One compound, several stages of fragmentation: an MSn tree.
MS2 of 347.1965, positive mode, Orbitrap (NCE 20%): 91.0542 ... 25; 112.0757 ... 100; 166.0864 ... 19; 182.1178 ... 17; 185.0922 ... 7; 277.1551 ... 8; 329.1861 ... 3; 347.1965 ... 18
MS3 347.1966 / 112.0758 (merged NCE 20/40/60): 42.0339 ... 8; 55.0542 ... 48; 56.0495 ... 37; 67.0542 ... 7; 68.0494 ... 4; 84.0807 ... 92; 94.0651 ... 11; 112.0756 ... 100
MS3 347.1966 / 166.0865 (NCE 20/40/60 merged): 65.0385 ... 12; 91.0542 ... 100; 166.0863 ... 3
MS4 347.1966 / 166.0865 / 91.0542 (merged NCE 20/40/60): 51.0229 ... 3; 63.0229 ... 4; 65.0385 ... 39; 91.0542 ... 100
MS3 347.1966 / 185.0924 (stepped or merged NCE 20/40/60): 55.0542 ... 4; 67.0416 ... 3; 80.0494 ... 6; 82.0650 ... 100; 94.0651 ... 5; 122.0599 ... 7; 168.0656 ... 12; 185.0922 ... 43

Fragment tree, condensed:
C19H27N2O4+, minus C13H17NO3 gives C6H10NO+
C19H27N2O4+, minus C10H15NO2 gives C9H12NO2+, minus C2H5NO2 gives C7H7+
C19H27N2O4+, minus C11H14O gives C8H13N2O3+
State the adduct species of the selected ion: [M+H]+. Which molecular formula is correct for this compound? C19H26N2O4. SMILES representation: C(=O)(C(C)C)N1CCC(C(=O)N(CC(=O)O)Cc2ccccc2)CC1.
